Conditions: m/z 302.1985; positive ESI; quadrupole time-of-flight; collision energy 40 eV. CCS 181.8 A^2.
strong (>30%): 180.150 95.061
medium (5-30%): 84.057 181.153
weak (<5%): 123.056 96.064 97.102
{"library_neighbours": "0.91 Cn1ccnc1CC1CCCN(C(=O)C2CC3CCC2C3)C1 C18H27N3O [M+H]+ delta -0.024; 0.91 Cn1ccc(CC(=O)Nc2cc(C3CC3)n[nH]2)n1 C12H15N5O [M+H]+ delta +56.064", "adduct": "[M+H]+", "candidate_formulas": "C13H24FN5O2 (-0.6 ppm), C15H28ClN3O (-2.9 ppm), C16H23N5O (+3.2 ppm), C10H25F2N5O3 (-4.4 ppm); 10 CHNOPSFCl formulas within 10 ppm", "formula": "C16H23N5O", "fragments": "180.150 C10H18N3+, 123.056 C6H7N2O+, 95.061 C5H7N2+, 84.057 C3H6N3+", "smiles": "Cc1cc(CC(=O)Nc2cc(C3CCCCCC3)[nH]n2)n[nH]1", "name": "N-(5-cycloheptyl-1H-pyrazol-3-yl)-2-(5-methyl-1H-pyrazol-3-yl)acetamide"}
